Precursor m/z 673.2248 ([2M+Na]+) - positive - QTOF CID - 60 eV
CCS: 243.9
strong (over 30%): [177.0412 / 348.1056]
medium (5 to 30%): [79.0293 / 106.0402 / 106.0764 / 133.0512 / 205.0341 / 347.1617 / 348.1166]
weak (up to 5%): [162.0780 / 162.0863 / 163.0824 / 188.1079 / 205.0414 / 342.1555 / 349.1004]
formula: C16H15N5O3
precursor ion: C32H30N10NaO6+
fragments: 177.0412 C7H5N4O2+; 133.0512 C6H5N4+; 79.0293 C4H3N2+
smiles: Cc1cccc(NC(=O)Cn2c(-c3ncccn3)noc2=O)c1C
name: N-(2,3-dimethylphenyl)-2-[5-oxo-3-(pyrimidin-2-yl)-4,5-dihydro-1,2,4-oxadiazol-4-yl]acetamide
